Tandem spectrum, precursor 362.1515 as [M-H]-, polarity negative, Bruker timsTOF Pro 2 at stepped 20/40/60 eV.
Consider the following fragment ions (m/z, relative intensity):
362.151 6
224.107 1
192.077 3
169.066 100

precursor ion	C21H20N3O3-
formula	C21H21N3O3
smiles	CC(Oc1ccc(-c2ccccc2)cc1)C(=O)NCc1nc(C2CC2)no1
